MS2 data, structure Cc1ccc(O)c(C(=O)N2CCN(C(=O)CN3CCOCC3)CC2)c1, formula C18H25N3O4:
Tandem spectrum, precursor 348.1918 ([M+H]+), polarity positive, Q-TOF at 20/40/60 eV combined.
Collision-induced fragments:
strong (>30%): 100.0763 [C5H10NO+] 214.1558 [C10H20N3O2+] 348.1923 [C18H26N3O4+]
medium (5-30%): 135.0451 [C8H7O2+]
Collision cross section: 177.0
